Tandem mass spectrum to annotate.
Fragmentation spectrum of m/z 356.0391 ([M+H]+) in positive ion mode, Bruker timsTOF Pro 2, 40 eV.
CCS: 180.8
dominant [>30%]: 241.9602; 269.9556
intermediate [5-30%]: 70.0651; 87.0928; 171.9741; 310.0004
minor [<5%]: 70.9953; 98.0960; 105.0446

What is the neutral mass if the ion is [M+H]+? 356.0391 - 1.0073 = 355.0318 Da.
Even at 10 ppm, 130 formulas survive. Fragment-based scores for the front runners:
C10H12ClF2N5O3S +0.2 ppm, 100%
C15H15Cl2N3OS +1.5 ppm, 100%
C12H14N5O2PS2 -2.3 ppm, 100%
C13H14ClN5OS2 -2.8 ppm, 100%
C10H14FN3O6S2 +2.9 ppm, 100%
Tied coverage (C15H15Cl2N3OS / C12H14N5O2PS2). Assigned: C15H15Cl2N3OS | +1.5 ppm | RDBE 9
Proposed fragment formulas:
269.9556 C11H6Cl2NOS+, loss of C4H10N2
241.9602 C10H6Cl2NS+, loss of C5H10N2O
87.0928 C4H11N2+, loss of C11H5Cl2NOS
70.0651 C4H8N+, loss of C11H8Cl2N2OS; pyrrolinium (proline/pyrrolidine immonium)
With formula C15H15Cl2N3OS, the structure that explains the spectrum is NC1CCN(C(=O)Cc2csc(-c3ccc(Cl)cc3Cl)n2)C1.
